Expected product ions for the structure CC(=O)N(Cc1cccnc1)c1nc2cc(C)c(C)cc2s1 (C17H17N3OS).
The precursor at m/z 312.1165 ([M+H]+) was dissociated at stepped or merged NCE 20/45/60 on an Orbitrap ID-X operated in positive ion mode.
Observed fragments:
<peak_mz>65.0383 91.0539 92.0491 93.0569 107.0600 163.0323 164.0526 177.0480 178.0558 237.1264 238.0561 253.0796 269.0985 270.1063 294.1065 312.1165</peak_mz>
<abundance>3 4 21 37 3 4 7 3 28 2 3 29 4 37 5 100</abundance>
<ion>"" "" "C6H6N+" "C6H7N+" "C6H7N2+" "" "C9H10NS+" "C9H9N2S+" "C9H10N2S+" "" "C14H10N2S+" "C15H13N2S+" "" "C15H16N3S+" "C17H16N3S+" "C17H18N3OS+"</ion>
